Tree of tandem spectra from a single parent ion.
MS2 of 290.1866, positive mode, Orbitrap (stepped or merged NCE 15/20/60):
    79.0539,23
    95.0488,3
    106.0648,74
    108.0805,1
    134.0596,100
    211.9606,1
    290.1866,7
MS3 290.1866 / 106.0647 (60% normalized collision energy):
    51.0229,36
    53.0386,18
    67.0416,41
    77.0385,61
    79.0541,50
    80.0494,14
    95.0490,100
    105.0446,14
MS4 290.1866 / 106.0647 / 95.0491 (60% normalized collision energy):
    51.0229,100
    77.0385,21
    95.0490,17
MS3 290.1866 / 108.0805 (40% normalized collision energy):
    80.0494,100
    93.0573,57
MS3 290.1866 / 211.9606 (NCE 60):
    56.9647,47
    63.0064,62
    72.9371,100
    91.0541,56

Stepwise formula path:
C16H24N3O2+, minus C9H16N2O2 gives C7H8N+
C16H24N3O2+, minus C9H14N2O2 gives C7H10N+
- What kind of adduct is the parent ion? [M+H]+
- Top-ranked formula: C16H23N3O2
- What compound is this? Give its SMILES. CC(=O)N1CCC(CNC(=O)c2cc[nH]c2C2CC2)CC1
